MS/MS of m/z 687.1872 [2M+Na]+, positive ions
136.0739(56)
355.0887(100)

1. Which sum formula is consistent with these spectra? C14H15F3N2O4
2. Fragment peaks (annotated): 136.0739 C6H11NNaO+
3. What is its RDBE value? 7
4. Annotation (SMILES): COCC1(C(=O)O)CCCN1C(=O)c1ccc(C(F)(F)F)cn1
5. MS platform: Bruker timsTOF Pro 2
6. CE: 40 eV
7. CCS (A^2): 246.8
